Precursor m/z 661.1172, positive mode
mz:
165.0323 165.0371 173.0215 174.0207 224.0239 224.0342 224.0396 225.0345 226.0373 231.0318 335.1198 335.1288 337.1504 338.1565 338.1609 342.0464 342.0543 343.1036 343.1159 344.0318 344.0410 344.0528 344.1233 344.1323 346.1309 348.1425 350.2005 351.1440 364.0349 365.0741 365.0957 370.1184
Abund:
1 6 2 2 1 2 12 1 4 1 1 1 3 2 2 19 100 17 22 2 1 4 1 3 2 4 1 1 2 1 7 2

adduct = [2M+Na]+
neutral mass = 319.0627
formula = C14H13N3O4S
smiles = Cc1ccc(C)c(S(=O)(=O)Nc2nnc(-c3ccco3)o2)c1
instrument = Bruker timsTOF Pro 2
collision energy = stepped 20/40/60 eV
ccs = 253.7
